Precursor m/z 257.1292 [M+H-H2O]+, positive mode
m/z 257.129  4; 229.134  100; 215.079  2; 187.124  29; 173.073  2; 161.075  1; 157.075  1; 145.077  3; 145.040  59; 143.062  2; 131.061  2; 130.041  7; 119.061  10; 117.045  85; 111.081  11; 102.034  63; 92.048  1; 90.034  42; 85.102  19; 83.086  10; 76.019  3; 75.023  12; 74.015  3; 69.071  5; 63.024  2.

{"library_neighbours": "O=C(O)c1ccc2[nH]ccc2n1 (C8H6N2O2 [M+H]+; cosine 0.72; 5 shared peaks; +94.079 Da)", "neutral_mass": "274.1317", "formula": "C15H18N2O3", "fragments": "229.134 C14H17N2O+; 187.124 C12H15N2+; 145.040 C8H5N2O+; 117.045 C7H5N2+; 102.034 C7H4N+; 90.034 C6H4N+; 85.102 C6H13+; 75.023 C6H3+", "smiles": "N#Cc1cccc(NC(=O)CC(CC)(CC)C(=O)O)c1", "instrument": "Bruker timsTOF Pro 2", "collision_energy": "20/40/60 eV combined", "ccs": "165.3"}
